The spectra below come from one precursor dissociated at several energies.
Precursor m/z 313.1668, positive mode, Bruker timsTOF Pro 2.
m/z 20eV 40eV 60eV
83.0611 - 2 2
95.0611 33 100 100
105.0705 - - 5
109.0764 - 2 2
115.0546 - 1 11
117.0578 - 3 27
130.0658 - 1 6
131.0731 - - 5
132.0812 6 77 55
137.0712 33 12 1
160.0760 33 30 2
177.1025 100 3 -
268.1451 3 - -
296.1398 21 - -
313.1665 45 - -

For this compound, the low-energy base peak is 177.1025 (C10H13N2O+) and the high-energy base peak is 95.0611 (C5H7N2+).
Ionization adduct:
[M+H]+
Identify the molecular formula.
C17H20N4O2
Annotated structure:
Cn1cc(CCC(=O)N2CC(C(N)=O)Cc3ccccc32)cn1
Proper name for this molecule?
1-[3-(1-methyl-1H-pyrazol-4-yl)propanoyl]-1,2,3,4-tetrahydroquinoline-3-carboxamide
